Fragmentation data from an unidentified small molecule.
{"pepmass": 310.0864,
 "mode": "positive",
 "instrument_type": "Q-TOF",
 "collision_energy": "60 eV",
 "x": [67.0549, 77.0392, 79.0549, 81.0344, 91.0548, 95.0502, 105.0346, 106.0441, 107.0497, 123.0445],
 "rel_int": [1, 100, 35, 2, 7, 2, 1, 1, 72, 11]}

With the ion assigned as [M+H]+, the free molecule has mass 310.0864 - 1.0073 = 309.0791.
My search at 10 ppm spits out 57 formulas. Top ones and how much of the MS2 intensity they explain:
C13H12F5NO2 +1.0 ppm, 100%
C14H11N7S -1.7 ppm, 100%
C11H9F2N7O2 +1.8 ppm, 100%
C13H15N3O4S +2.6 ppm, 100%
Both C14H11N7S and C13H15N3O4S rationalize the MS/MS pattern to the same extent, and the correct formula is C13H15N3O4S (+2.6 ppm, RDBE 8).
Consistent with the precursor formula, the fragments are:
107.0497 C7H7O+, loss of C6H9N3O3S
91.0548 C7H7+, loss of C6H9N3O4S
79.0549 C6H7+, loss of C7H9N3O4S
77.0392 C6H5+, loss of C7H11N3O4S; phenyl
Which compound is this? 4-ethoxy-N-(6-hydroxypyridazin-3-yl)-2-methylbenzene-1-sulfonamide, C13H15N3O4S, SMILES O=S(=O)(Nc1ccc(O)nn1)c1ccc(OCC)cc1C.
